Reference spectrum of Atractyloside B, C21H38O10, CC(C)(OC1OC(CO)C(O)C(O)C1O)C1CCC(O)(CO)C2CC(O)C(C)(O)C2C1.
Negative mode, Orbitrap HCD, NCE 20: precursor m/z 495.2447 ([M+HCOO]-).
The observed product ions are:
abundant (30-100%): 495.2431 449.2373 [C21H37O10-] 44.9978 [CHO2-] | less abundant (5-30%): 161.0448 [C6H9O5-] 89.0238 [C3H5O3-]
